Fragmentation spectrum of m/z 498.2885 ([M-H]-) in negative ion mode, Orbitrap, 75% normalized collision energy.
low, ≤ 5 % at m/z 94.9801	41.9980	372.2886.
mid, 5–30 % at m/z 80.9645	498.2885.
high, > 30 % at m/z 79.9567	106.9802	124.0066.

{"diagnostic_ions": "124.0066 = taurine; 79.9567 = SO3 radical anion", "formula": "C26H45NO6S", "groups": "amide; alcohol; sulfonic acid; steroid-type tetracycle", "smiles": "CC(CCC(=O)NCCS(=O)(=O)O)C1CCC2C3C(O)CC4CC(O)CCC4(C)C3CCC12C", "main_family": "Hominidae"}
